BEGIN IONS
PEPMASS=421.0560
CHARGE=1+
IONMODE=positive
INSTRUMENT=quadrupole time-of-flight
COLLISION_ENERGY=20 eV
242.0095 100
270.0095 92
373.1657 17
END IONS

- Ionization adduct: [M+H]+
- Anyone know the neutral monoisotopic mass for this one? 420.0485
- Assigned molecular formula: C19H18BrFN2O3
- Candidate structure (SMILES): c1c(CCNC(=O)CN2C(=O)C3C4C=CC(C4)C3C2=O)ccc(F)c1Br
